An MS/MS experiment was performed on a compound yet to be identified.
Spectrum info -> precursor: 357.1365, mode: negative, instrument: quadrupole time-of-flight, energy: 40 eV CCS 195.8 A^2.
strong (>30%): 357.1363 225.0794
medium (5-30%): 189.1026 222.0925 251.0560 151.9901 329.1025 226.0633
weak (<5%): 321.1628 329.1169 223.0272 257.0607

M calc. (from [M-H]-): 357.1365 + 1.0073 = 358.1438 Da
79 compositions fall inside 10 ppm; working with C20H23ClN2O2 (-2.9 ppm; RDBE 10).
Candidate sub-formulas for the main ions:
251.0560 C12H12ClN2O2-, loss of C8H10
225.0794 C11H14ClN2O-, loss of C9H8O
222.0925 C15H12NO-, loss of C5H10ClNO
189.1026 C11H13N2O-, loss of C9H9ClO
151.9901 C7H3ClNO-, loss of C13H19NO
Annotated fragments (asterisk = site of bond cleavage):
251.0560 *C(=O)Nc1ccc(C(=O)N(CC)CC)c(Cl)c1
225.0794 *Nc1ccc(C(=O)N(CC)CC)c(Cl)c1
222.0925 *c1ccc(NC(=O)c2cccc(C)c2C)cc1*
189.1026 *Nc1ccc(C(=O)N(CC)CC)c(*)c1
This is 2-chloro-4-(2,3-dimethylbenzamido)-N,N-diethylbenzamide (C20H23ClN2O2): C(C)N(CC)C(=O)c1ccc(NC(=O)c2cccc(C)c2C)cc1Cl
